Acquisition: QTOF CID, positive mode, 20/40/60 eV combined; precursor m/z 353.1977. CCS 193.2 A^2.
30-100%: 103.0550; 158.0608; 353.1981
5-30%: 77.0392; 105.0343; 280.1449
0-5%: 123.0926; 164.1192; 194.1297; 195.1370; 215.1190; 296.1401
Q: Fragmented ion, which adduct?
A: [M+H]+
Q: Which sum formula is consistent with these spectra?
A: C20H24N4O2
Q: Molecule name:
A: 3-{3,5-dimethyl-1-[(5-phenyl-1,3-oxazol-2-yl)methyl]-1H-pyrazol-4-yl}-4-methylmorpholine
Q: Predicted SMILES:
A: Cc1nn(Cc2ncc(-c3ccccc3)o2)c(C)c1C1COCCN1C
